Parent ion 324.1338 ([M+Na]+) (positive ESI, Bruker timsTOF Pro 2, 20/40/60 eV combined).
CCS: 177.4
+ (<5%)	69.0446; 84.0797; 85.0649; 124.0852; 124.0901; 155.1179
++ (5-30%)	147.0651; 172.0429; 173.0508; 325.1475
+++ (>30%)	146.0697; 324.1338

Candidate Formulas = C14H16FN7 (-1.8 ppm), C16H19F4N (-2.6 ppm), C10H25Cl2N5O (+3.2 ppm), C13H21ClFN5 (-7.9 ppm), C8H23N5O5S (+8.6 ppm); 30 CHNOPSFCl formulas within 10 ppm
Formula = C14H16FN7
Smiles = n1cccn1CCNCc1nnnn1-c1cc(C)ccc1F
